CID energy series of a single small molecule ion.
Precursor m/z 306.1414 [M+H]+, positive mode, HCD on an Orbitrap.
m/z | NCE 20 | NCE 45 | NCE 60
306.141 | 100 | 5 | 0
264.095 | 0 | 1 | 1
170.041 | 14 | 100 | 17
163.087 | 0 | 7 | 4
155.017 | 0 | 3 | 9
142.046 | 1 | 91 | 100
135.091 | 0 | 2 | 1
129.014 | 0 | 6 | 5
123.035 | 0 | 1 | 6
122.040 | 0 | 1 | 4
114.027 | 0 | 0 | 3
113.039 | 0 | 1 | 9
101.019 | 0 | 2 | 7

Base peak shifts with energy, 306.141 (C16H18F2N3O+) first, then 142.046 (C7H6F2N+) at the top of the ramp.
Question: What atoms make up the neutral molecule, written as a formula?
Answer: C16H17F2N3O
Question: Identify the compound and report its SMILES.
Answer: C1CCCc2c1nn(C)c2C(=O)N(C)c1cc(F)ccc1F
